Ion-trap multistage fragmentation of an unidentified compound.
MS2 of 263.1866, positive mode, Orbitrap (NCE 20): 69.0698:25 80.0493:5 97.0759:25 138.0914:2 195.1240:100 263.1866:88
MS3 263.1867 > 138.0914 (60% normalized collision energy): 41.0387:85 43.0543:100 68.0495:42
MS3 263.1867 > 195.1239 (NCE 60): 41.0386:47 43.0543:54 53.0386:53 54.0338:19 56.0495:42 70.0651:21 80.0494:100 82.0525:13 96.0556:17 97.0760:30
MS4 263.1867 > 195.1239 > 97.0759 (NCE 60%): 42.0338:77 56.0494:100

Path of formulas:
C14H23N4O+ -(C5H8)-> C9H15N4O+
What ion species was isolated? [M+H]+
Formula: C14H22N4O
Elucidated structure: CC1CC(n2nnc3c2CN(C(=O)C(C)C)CC3)C1
